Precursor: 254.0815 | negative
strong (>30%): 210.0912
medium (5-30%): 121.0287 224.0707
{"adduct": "[M-H]-", "candidate_formulas": "C10H22ClNS2 (+2.2 ppm), C15H13NO3 (-3.0 ppm), C8H18FN3OS2 (+4.9 ppm); 11 CHNOPSFCl formulas within 5 ppm", "formula": "C15H13NO3", "groups": "carboxylic acid; amide; benzene ring", "smiles": "O=C(NC(C(=O)O)c1ccccc1)c1ccccc1", "instrument": "Orbitrap ID-X", "collision_energy": "NCE 15%"}
